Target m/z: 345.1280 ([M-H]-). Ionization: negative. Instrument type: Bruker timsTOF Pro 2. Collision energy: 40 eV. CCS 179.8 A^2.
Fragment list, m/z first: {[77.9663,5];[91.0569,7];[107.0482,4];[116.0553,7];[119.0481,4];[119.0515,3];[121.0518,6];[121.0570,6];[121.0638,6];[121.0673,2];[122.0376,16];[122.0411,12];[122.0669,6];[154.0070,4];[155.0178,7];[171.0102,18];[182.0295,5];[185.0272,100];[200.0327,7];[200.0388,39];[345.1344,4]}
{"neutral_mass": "346.1351", "formula": "C18H22N2O3S", "groups": "methoxy, secondary amine, sulfonamide, benzene ring, pyrrolidine", "smiles": "COc1ccc(C)cc1S(=O)(=O)NC1CNCC1c1ccccc1"}
